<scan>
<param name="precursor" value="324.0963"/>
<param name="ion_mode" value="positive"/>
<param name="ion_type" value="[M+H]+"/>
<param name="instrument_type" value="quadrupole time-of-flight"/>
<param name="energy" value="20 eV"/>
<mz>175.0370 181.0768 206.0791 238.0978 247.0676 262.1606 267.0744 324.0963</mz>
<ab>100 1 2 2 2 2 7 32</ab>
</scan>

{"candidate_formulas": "C15H12F3N3O2 (+2.7 ppm), C17H13N3O4 (-4.9 ppm), C14H14FN3O5 (-8.4 ppm), C15H18ClN3OS (+9.6 ppm); 65 CHNOPSFCl formulas within 10 ppm", "formula": "C15H12F3N3O2", "smiles": "CN(Cc1cccc(OC(F)(F)F)c1)C(=O)c1cc(C#N)c[nH]1"}
